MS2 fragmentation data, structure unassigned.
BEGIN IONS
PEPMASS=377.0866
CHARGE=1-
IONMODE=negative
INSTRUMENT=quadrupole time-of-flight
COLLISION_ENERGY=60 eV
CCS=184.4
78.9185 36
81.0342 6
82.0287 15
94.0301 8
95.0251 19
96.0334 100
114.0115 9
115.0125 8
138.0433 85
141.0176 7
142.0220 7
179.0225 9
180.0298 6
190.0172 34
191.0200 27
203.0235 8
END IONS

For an [M-H]- ion, the uncharged species has mass 377.0866 + 1.0073 = 378.0939 Da.
Allowing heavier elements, C18H23BrN2O2 fits at -1.1 ppm (RDBE 8).
What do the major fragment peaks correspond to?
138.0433 C6H6N2O2-, loss of C12H16Br
96.0334 C4H4N2O-, loss of C14H18BrO
95.0251 C4H3N2O-, loss of C14H19BrO
94.0301 C5H4NO-, loss of C13H18BrNO
82.0287 C4H4NO-, loss of C14H18BrNO
81.0342 C5H5O-, loss of C13H17BrN2O
78.9185 Br-, loss of C18H22N2O2; bromide
Pieces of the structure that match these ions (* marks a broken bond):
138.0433 *NC(=O)Cc1cc(C)on1
94.0301 *Cc1cc(C)on1
82.0287 *c1cc(C)on1
Formula C18H23BrN2O2 - structure N(C(=O)Cc1cc(C)on1)C(C)(CC(C)C)c1cccc(Br)c1.
